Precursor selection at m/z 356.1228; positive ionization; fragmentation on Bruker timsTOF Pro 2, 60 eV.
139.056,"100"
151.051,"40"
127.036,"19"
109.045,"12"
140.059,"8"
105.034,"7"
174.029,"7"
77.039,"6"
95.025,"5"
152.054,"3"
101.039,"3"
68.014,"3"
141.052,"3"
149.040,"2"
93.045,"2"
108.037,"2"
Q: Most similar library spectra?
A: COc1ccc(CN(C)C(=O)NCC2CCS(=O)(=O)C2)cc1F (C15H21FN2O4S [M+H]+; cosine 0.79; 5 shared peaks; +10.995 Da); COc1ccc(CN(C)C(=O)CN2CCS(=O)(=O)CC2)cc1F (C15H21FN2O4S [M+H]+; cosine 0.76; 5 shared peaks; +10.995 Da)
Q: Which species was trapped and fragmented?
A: [M+H]+
Q: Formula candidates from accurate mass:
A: C16H16F3N3O3 (+3.2 ppm), C14H18F5N3S (+3.8 ppm), C12H23Cl2N5O3 (-6.4 ppm), C9H13F4N9O2 (+7.6 ppm), C16H19ClF5N (+8.2 ppm); 85 CHNOPSFCl formulas within 10 ppm
Q: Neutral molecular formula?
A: C16H16F3N3O3
Q: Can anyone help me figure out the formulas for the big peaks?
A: 139.056 C8H8FO+; 105.034 C7H5O+; 77.039 C6H5+
Q: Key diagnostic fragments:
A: 77.039 = phenyl
Q: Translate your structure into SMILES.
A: COc1ccc(C(NC(=O)c2cc3n(n2)CCCO3)C(F)F)cc1F
Q: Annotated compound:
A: N-[2,2-difluoro-1-(3-fluoro-4-methoxyphenyl)ethyl]-5H,6H,7H-pyrazolo[3,2-b][1,3]oxazine-2-carboxamide
